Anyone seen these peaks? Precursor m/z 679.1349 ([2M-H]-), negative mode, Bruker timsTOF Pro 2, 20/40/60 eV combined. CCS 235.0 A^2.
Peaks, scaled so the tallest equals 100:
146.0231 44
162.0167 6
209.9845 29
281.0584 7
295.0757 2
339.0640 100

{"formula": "C12H15F3N2O4S"}
